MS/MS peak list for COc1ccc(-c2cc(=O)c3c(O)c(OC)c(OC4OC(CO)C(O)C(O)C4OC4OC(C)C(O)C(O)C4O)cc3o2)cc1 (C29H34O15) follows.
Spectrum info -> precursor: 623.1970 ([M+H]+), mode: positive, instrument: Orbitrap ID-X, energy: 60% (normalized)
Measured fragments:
(119.0490 0.05); (147.0440 0.16) [C9H7O2+]; (168.0054 0.09) [C7H4O5+]; (300.0629 1.00) [C16H12O6+]; (315.0865 0.13) [C17H15O6+]
